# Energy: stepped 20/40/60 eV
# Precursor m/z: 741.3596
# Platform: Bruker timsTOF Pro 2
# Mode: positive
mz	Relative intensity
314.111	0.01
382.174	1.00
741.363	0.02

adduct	[2M+Na]+
formula	C19H25N3O4
fragments	382.174 C19H25N3NaO4+
smiles	COc1cc(NC(=O)CCc2nc(C3CCCC3)no2)cc(OC)c1C
